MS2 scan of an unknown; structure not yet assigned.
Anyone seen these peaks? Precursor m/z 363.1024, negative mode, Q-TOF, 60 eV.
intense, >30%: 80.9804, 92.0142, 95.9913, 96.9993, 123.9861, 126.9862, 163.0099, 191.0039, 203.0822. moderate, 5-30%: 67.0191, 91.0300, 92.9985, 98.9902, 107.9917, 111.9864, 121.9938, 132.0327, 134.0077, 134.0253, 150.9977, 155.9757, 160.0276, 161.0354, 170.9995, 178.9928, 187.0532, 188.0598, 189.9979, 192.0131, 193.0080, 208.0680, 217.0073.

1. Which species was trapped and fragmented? [M-H]-
2. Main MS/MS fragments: 192.0131 C9H6NO2S-; 163.0099 C8H5NOS-; 123.9861 C5H2NOS-; 96.9993 C4H3NS-; 95.9913 C4H2NS-; 92.0142 C5H2NO-; 80.9804 C4HS-; 67.0191 C4H3O-
3. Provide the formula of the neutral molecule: C17H20N2O5S
4. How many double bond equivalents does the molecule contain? 9
5. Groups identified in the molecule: ester, amide, methoxy, furan, thiophene
6. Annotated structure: COC(=O)C(CC(C)C)NC(=O)c1ccc(NC(=O)c2ccco2)s1
